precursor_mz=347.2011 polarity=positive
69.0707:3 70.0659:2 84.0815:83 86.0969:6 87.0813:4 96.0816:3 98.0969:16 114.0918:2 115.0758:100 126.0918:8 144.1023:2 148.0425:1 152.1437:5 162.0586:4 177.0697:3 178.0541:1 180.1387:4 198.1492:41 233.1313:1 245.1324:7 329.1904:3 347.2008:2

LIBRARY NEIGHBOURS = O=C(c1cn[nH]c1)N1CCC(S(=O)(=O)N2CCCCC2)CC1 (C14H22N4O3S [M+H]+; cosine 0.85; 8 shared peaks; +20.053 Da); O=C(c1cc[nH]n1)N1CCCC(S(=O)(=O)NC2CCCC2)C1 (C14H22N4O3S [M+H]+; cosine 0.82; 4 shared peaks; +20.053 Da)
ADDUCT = [M+H]+
NEUTRAL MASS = 346.1926
CANDIDATE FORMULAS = C19H29F3S (-1.1 ppm), C16H30N2O4S (+3.5 ppm), C11H28F2N6O2S (-7.0 ppm), C17H31FN2S2 (+7.4 ppm); 36 CHNOPSFCl formulas within 10 ppm
FORMULA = C16H30N2O4S
PRECURSOR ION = C16H31N2O4S+
FRAGMENTS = 245.1324 C11H21N2O2S+; 198.1492 C11H20NO2+; 152.1437 C10H18N+; 126.0918 C7H12NO+; 115.0758 C6H11O2+; 98.0969 C6H12N+; 86.0969 C5H12N+; 84.0815 C5H10N+
DIAGNOSTIC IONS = 84.0815 = tetrahydropyridinium (piperidine type)
NAME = 4-[3-(cyclopentylsulfamoyl)piperidin-1-yl]-2,2-dimethylbutanoic acid
SMILES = CC(C)(CCN1CCCC(S(=O)(=O)NC2CCCC2)C1)C(=O)O
INSTRUMENT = Bruker timsTOF Pro 2
COLLISION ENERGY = 40 eV
CCS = 187.0
